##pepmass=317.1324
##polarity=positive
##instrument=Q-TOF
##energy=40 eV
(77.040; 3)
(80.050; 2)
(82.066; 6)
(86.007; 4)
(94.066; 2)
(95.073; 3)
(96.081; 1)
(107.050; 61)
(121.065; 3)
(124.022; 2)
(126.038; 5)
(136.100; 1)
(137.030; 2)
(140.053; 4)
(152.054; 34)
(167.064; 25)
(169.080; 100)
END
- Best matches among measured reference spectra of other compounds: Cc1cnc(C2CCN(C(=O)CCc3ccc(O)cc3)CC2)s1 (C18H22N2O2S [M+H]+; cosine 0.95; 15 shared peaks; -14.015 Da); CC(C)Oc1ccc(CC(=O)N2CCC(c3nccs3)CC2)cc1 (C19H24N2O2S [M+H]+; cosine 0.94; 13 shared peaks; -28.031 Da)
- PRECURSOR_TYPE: [M+H]+
- Give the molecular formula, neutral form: C17H20N2O2S
- What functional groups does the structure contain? amide; phenol; benzene ring; piperidine; thiazole
- Best-matching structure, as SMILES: O=C(CCc1ccc(O)cc1)N1CCC(c2nccs2)CC1
